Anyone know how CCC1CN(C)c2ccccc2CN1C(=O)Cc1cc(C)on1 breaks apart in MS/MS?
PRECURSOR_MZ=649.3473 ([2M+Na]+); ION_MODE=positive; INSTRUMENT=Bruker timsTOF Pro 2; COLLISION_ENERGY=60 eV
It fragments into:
[149.0724,0.14] <C8H9N2O+>
[201.0644,0.09] <C9H10N2NaO2+>
[213.1379,0.14] <C14H17N2+>
[336.1694,1.00] <C18H23N3NaO2+>
CCS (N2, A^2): 249.4
